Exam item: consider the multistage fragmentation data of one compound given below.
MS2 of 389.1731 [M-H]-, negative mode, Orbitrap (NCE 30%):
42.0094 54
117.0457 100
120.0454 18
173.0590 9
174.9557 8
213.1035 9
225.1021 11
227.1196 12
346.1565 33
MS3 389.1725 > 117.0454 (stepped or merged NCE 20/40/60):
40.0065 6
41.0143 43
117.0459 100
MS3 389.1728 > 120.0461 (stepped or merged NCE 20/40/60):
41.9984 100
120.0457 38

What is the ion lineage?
C21H21N6O2- -(C14H16N4O2)-> C7H5N2-
C21H21N6O2- -(C14H15N5O)-> C7H6NO-
1. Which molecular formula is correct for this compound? C21H22N6O2
2. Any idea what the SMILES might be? O=C(NCc1nnnn1-c1ccccc1)C1CCCCN1C(=O)c1ccccc1
